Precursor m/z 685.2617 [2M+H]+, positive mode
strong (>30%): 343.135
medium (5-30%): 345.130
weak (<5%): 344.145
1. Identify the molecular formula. C16H18N6OS
2. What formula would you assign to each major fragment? 343.135 C16H19N6OS+
3. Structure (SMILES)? CN1CC(N(C)c2ccc3nnc(-c4ccsc4)n3n2)CCC1=O
4. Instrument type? Bruker timsTOF Pro 2
5. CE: 60 eV
6. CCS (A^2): 243.0
